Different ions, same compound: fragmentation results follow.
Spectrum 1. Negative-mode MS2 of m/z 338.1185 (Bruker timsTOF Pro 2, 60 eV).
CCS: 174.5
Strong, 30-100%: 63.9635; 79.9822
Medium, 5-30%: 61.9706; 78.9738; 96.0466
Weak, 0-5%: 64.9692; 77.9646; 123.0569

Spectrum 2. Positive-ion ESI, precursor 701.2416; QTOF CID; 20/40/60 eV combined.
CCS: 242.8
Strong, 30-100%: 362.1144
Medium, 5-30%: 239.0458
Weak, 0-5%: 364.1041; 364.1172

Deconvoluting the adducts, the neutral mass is 339.1258 from 338.1185 as [M-H]-, 339.1262 from 701.2416 as [2M+Na]+.
Question: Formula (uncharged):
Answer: C15H21N3O4S
Question: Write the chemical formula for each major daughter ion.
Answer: from the [M-H]- precursor, 96.0466 C5H6NO-; 79.9822 H2NO2S-; 78.9738 HNO2S-; 63.9635 O2S-; 61.9706 NOS-
Question: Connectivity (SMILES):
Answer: o1cccc1C1CCCN1S(=O)(=O)NC(C)c1c(C)noc1C
